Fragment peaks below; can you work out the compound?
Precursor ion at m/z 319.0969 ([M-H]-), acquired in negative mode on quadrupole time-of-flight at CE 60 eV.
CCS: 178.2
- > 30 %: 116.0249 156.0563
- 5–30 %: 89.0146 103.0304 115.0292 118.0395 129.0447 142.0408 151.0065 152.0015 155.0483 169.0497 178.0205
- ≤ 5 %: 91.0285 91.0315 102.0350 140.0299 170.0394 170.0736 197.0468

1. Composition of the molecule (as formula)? C15H17ClN4O2
2. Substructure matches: lactam, aniline nitrogen, nitrile, pyridine, aryl chloride
3. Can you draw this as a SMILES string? C1CC(N2CCC(Nc3ncc(C#N)cc3Cl)C2=O)CCO1
